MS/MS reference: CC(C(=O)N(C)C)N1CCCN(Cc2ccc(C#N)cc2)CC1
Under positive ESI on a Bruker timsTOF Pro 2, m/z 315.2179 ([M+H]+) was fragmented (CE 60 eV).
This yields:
Major [> 30 %]:
116.050 [C8H6N+]
Moderate [5–30 %]:
84.081 [C5H10N+] / 89.039 [C7H5+]
Minor [≤ 5 %]:
68.049 [C4H6N+] / 70.065 [C4H8N+] / 72.081 [C4H10N+] / 96.081 [C6H10N+] / 98.096 [C6H12N+] / 111.092 [C6H11N2+] / 130.066 [C9H8N+]
CCS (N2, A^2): 177.8
